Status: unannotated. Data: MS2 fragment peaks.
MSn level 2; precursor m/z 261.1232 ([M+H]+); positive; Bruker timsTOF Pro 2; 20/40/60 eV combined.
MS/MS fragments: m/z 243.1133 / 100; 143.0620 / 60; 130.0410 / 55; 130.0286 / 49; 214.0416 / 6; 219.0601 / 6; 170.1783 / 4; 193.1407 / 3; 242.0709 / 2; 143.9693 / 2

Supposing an [M+H]+ ion, M works out to 261.1232 - 1.0073 = 260.1159 Da.
Taking C14H16N2O3 from the 18 candidates at 10 ppm (-0.6 ppm error, RDBE 8).
How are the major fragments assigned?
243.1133 C14H15N2O2+, loss of water (H2O)
143.0620 C9H7N2+, loss of C5H10O3
130.0286 C8H4NO+, loss of C6H13NO2
Assign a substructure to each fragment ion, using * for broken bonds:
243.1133 *CC1CC(OC)CN1C(=O)c1cccc(C#N)c1
130.0286 *C(=O)c1cccc(C#N)c1
Assigned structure COC1CC(CO)N(C(=O)c2cccc(C#N)c2)C1; molecular formula C14H16N2O3.
Can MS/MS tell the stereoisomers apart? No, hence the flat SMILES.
